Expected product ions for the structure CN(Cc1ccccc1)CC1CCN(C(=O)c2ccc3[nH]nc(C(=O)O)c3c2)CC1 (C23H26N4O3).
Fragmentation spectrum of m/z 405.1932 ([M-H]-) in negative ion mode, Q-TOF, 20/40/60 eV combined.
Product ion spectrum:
strong (>30%): 226.099 361.204
medium (5-30%): 116.038 144.033 172.052 269.142 405.194
weak (<5%): 130.054 185.059
CCS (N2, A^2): 207.0
